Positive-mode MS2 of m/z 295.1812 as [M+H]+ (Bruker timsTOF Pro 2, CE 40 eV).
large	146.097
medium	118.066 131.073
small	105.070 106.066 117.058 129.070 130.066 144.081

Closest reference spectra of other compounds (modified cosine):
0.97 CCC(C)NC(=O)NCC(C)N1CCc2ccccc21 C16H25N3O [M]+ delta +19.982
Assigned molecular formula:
C19H22N2O
Assign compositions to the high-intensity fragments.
146.097 C10H12N+, 131.073 C9H9N+, 130.066 C9H8N+, 118.066 C8H8N+, 117.058 C8H7N+
What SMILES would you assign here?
CCc1ccc(NC(=O)C2CC(C)Nc3ccccc32)cc1
Identify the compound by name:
N-(4-ethylphenyl)-2-methyl-1,2,3,4-tetrahydroquinoline-4-carboxamide
